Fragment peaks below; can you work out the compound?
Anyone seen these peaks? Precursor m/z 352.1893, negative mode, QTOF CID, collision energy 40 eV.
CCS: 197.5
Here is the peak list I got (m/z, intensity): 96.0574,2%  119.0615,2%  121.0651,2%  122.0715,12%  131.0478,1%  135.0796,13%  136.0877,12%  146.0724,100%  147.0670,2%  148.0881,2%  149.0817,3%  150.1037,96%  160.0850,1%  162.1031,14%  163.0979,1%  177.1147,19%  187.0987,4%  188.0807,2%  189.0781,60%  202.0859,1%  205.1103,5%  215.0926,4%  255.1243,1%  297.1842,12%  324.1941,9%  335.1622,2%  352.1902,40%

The [M-H]- assignment implies a neutral mass of 352.1893 + 1.0073 = 353.1966 Da.
37 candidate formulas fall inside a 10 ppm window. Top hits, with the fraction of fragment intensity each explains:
C18H23N7O +0.5 ppm, 100%
C15H24FN7O2 -2.8 ppm, 100%
C16H28N5O2P -4.2 ppm, 99%
C17H27N3O5 +4.3 ppm, 100%
C18H28FN3OS +8.1 ppm, 99%
Both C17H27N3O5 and C18H23N7O rationalize the MS/MS pattern to the same extent, and the correct formula is C18H23N7O (+0.5 ppm, RDBE 11).
Annotated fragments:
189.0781 C9H9N4O-, loss of C9H13N3
177.1147 C9H13N4-, loss of C9H9N3O
162.1031 C9H12N3-, loss of C9H10N4O
150.1037 C8H12N3-, loss of C10H10N4O
146.0724 C8H8N3-, loss of C10H14N4O
136.0877 C7H10N3-, loss of C11H12N4O
122.0715 C6H8N3-, loss of C12H14N4O
These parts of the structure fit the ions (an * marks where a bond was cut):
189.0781 *N(*)C(=O)c1cc(C)nc2c1cnn2C
177.1147 *N1CCC(c2n[nH]c(CC)n2)CC1
162.1031 *CCC(CC*)c1n[nH]c(CC)n1
146.0724 *c1cc(C)nc2c1cnn2C
Solution: 1-{1,6-dimethyl-1H-pyrazolo[3,4-b]pyridine-4-carbonyl}-4-(5-ethyl-1H-1,2,4-triazol-3-yl)piperidine (C18H23N7O), SMILES CCc1nc(C2CCN(C(=O)c3cc(C)nc4c3cnn4C)CC2)n[nH]1.
